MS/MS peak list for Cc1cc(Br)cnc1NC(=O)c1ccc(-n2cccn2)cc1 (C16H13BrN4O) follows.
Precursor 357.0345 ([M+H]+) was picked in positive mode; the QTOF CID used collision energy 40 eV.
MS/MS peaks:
mzs = [116.051, 142.053, 143.061, 169.961, 171.056, 339.024]
intensities = [8, 2, 20, 8, 100, 3]
label = ["", "C9H6N2+", "C9H7N2+", "C6H5BrN+", "C10H7N2O+", "C16H12BrN4+"]
